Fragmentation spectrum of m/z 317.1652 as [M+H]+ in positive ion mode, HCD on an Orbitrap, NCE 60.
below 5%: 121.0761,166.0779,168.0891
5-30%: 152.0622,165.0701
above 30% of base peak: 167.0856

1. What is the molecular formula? C21H20N2O
2. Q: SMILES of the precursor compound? CC(=O)Nc1ccc(NCc2ccc(-c3ccccc3)cc2)cc1
